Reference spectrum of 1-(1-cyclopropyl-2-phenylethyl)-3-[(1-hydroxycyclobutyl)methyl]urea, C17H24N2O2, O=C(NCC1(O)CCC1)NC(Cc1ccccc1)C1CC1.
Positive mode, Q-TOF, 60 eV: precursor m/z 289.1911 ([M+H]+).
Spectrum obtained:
+++ >30% at m/z 91.054.
++ 5-30% at m/z 65.039 67.054 84.081 103.054 115.055 117.070.
+ <5% at m/z 105.070 128.063 129.069 130.079.
Collision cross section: 167.1
